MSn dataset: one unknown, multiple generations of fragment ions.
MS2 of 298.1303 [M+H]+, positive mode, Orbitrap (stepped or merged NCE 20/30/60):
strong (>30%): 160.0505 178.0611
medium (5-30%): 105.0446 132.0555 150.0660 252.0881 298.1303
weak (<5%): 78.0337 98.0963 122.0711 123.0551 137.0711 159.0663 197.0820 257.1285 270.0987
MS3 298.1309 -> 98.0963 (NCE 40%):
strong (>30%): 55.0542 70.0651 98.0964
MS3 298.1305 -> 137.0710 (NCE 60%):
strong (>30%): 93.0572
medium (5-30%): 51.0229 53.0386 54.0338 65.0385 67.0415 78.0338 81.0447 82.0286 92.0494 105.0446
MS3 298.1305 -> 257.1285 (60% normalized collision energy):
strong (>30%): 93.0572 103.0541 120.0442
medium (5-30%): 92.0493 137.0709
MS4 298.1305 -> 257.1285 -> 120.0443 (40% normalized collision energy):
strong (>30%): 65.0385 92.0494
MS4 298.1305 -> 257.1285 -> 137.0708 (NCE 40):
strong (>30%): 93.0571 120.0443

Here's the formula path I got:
C15H16N5O2+ -(C8H7N3O)-> C7H9N2O+
C15H16N5O2+ -(C2HO)-> C13H15N5O+ -(C6H9N4)-> C7H6NO+
C15H16N5O2+ -(C2HO)-> C13H15N5O+ -(C6H6N3)-> C7H9N2O+
1. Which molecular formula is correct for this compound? C15H15N5O2
2. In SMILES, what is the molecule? CCOc1ncccc1NC(=O)c1cnn2ccc(C)nc12
